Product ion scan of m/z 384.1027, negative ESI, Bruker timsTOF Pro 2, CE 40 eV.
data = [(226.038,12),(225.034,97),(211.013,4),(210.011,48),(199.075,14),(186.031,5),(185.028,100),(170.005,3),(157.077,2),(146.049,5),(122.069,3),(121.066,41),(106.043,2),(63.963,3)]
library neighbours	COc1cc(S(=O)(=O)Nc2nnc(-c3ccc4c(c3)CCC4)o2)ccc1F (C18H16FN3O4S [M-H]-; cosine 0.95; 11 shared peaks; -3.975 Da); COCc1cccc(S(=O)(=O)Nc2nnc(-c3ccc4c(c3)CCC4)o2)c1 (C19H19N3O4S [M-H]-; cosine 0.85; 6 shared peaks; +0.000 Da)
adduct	[M-H]-
candidate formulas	C19H19N3O4S (+0.9 ppm), C10H23Cl2F2N5O4 (+1.2 ppm), C14H22ClF6NS (+8.9 ppm), C13H17FN7O4P (+9.4 ppm); 133 CHNOPSFCl formulas within 10 ppm
formula	C19H19N3O4S
fragments	185.028 C8H9O3S-; 146.049 C8H6N2O-; 121.066 C8H9O-; 63.963 O2S-
smiles	COc1ccc(S(=O)(=O)Nc2nnc(-c3ccc4c(c3)CCC4)o2)c(C)c1
